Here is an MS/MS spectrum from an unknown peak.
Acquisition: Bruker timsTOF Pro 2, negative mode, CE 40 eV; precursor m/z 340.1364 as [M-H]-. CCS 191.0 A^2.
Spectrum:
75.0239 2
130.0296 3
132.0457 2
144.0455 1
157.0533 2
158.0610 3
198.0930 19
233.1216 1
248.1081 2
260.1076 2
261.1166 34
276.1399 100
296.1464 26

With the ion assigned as [M-H]-, the free molecule has mass 340.1364 + 1.0073 = 341.1437.
formula_candidates=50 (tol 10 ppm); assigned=C20H20FNO3; error=+2.8 ppm; rdbe=11
Assigned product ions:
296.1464 C19H19FNO-, loss of carbon dioxide (CO2)
276.1399 C19H18NO-, loss of CHFO2
198.0930 C10H13FNO2-, loss of C10H6O
158.0610 C10H8NO-, loss of C10H11FO2
Spectrum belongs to 3-fluoro-4-(3-methyl-3-phenylpiperidine-1-carbonyl)benzoic acid (C20H20FNO3); structure given as CC1(c2ccccc2)CCCN(C(=O)c2ccc(C(=O)O)cc2F)C1.
